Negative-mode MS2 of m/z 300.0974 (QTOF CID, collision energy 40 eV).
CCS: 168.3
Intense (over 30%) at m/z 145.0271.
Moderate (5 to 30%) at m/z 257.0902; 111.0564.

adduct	[M-H]-
neutral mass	301.1038
precursor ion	C13H13F3N3O2-
fragments	257.0902 C12H12F3N2O-, 145.0271 C7H4F3-, 111.0564 C5H7N2O-
neutral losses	CHNO (isocyanic acid) to 257.0902
formula	C13H14F3N3O2
rdbe	7
groups	amide, urea, benzene ring, pyrrolidine, trifluoromethyl
name	3-[3-(trifluoromethyl)benzamido]pyrrolidine-1-carboxamide
smiles	NC(=O)N1CCC(NC(=O)c2cccc(C(F)(F)F)c2)C1
